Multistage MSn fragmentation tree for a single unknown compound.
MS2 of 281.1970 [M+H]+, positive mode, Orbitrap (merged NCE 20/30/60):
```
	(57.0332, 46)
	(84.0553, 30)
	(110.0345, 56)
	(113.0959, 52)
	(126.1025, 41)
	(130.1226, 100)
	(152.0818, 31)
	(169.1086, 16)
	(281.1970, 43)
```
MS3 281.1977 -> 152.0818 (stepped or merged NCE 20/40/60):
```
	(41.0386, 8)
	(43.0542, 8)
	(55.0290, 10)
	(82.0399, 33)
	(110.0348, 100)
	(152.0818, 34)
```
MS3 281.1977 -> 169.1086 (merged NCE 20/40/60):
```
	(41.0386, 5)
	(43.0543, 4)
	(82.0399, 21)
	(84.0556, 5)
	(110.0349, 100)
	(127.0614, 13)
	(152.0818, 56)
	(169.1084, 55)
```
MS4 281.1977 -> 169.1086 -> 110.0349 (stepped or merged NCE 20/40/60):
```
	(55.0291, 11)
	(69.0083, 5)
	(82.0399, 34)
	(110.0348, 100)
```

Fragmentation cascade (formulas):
C14H25N4O2+ -(C7H15NO)-> C7H10N3O+
C14H25N4O2+ -(C7H12O)-> C7H13N4O+ -(C3H9N)-> C4H4N3O+
Formula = C14H24N4O2
Smiles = c1(NC(=O)NC(C)C2CCCCO2)ccn(C(C)C)n1
